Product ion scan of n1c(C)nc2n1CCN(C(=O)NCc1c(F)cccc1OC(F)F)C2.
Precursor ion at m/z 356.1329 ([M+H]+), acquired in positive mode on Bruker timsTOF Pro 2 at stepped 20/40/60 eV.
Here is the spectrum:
[
83.0613 Th, 0.032 [C4H7N2+]
84.0566 Th, 0.022 [C3H6N3+]
101.0203 Th, 0.020
109.0453 Th, 0.062 [C7H6F+]
124.0511 Th, 0.072
125.0403 Th, 0.133 [C7H6FO+]
127.0359 Th, 0.315 [C7H5F2+]
137.0828 Th, 0.066
139.0985 Th, 0.097
152.0512 Th, 0.122
165.0778 Th, 0.186
175.0372 Th, 0.285 [C8H6F3O+]
185.0840 Th, 0.033
356.1338 Th, 1.000 [C15H17F3N5O2+]
]
Ion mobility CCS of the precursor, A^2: 176.3
